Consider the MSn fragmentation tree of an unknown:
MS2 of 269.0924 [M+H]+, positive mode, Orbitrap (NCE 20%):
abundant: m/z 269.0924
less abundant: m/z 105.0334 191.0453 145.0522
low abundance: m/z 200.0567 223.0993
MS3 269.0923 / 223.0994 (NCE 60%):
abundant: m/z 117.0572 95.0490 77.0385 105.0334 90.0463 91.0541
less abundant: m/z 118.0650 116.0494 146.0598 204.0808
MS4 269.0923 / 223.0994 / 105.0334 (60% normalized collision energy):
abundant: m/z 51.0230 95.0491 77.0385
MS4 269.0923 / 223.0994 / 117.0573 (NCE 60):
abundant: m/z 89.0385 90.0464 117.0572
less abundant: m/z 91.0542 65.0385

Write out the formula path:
C15H13N2O3+, minus NO2 gives C15H13NO+, minus C8H8N gives C7H5O+
C15H13N2O3+, minus NO2 gives C15H13NO+, minus C7H6O gives C8H7N+
Predicted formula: C15H12N2O3. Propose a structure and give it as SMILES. c1([N+](=O)[O-])cccc(NC=CC(=O)c2ccccc2)c1.
